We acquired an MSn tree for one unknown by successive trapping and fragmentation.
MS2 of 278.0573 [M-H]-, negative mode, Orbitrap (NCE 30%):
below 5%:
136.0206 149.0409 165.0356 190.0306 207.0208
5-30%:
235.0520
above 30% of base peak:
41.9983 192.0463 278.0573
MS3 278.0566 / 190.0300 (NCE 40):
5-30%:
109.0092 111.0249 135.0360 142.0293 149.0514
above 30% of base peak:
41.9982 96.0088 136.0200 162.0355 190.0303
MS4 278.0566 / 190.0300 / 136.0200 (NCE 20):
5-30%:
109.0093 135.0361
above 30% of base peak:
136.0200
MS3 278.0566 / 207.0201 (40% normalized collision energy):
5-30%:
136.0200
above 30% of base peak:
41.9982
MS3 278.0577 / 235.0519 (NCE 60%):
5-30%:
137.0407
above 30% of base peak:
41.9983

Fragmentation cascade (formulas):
C12H9FN3O4-, minus C2H4N2O2 gives C10H5FNO2-, minus C3H2O gives C7H3FNO-
C12H9FN3O4-, minus FH6NO2 gives C12H3N2O2-
C12H9FN3O4-, minus CHNO gives C11H8FN2O3-
- Assigned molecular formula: C12H10FN3O4
- Putative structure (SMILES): NC(=O)C1CC2(NC(=O)NC2=O)c2cc(F)ccc2O1
- Name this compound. Fidarestat
